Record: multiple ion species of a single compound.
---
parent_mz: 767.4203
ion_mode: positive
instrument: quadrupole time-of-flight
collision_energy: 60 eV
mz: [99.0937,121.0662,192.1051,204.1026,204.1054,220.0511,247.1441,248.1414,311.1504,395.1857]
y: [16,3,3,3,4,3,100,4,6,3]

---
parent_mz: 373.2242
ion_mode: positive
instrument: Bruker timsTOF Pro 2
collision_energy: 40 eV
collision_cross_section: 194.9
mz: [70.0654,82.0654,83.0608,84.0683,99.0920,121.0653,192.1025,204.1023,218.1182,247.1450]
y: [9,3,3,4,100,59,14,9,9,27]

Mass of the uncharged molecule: 372.2155 from 767.4203 as [2M+Na]+; 372.2169 from 373.2242 as [M+H]+.
Formula: C20H28N4O3
Fragments: from the [2M+Na]+ precursor, 311.1504 C17H19N4O2+; 247.1441 C14H19N2O2+; 121.0662 C8H9O+; 99.0937 C5H11N2+
Smiles: COc1cccc(CC(=O)N2CCN(Cc3noc(CC(C)C)n3)CC2)c1
